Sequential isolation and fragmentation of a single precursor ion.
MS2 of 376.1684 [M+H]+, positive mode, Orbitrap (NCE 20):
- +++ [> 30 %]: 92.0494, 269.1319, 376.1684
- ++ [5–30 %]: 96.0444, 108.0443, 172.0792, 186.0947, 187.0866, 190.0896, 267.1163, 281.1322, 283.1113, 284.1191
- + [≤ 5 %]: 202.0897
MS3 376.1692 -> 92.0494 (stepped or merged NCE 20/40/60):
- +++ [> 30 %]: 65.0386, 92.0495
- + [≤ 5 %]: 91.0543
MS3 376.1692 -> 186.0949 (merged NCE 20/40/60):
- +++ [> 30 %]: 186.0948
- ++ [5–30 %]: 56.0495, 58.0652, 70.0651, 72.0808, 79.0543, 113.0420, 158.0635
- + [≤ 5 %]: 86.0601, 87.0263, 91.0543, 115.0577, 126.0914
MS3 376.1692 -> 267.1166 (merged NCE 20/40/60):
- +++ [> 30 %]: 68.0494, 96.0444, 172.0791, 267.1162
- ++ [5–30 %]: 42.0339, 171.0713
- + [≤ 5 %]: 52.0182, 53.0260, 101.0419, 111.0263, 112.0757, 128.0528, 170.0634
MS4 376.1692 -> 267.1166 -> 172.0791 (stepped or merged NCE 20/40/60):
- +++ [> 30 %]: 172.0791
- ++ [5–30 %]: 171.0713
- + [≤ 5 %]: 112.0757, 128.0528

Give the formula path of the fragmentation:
C19H26N3O3S+ -(C13H20N2O3S)-> C6H6N+
C19H26N3O3S+ -(C6H7NO)-> C13H19N2O2S+ -(C5H5NO)-> C8H14NOS+
Q: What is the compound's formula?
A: C19H25N3O3S
Q: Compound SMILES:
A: Cc1nocc1CN1CCOC2(CCS(=O)(=Nc3ccccc3)CC2)C1
Q: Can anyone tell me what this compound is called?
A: 4-[(3-methyl-1,2-oxazol-4-yl)methyl]-9-(phenylimino)-1-oxa-9lambda6-thia-4-azaspiro[5.5]undecan-9-one
